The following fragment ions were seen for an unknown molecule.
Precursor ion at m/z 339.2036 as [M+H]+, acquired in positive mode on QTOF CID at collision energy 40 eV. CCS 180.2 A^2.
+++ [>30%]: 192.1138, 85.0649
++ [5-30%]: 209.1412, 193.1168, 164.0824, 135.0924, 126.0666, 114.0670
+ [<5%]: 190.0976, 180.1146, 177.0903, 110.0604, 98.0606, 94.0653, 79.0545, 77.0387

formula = C16H26N4O4
groups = amide; alcohol; methoxy
smiles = COC1(C(=O)NCC2CC(c3nn(C)c(=O)n3C)CC2O)CCC1
